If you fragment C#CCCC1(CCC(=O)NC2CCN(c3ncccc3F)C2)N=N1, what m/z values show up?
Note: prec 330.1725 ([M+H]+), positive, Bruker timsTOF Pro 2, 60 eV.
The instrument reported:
77.0386 54 C6H5+
91.0545 32 C7H7+
96.0247 100 C5H3FN+
125.0513 40 C6H6FN2+
137.0514 23 C7H6FN2+
149.0511 14 C8H6FN2+
150.0596 26 C8H7FN2+
165.0829 22 C9H10FN2+
CCS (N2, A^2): 169.4
